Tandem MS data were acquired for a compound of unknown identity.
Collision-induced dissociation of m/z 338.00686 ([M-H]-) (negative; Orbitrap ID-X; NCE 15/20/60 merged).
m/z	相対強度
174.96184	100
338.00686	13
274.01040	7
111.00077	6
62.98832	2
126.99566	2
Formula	C12H12ClF2NO4S
Smiles	O=C(O)C1CCN(S(=O)(=O)c2cccc(Cl)c2)CC1(F)F
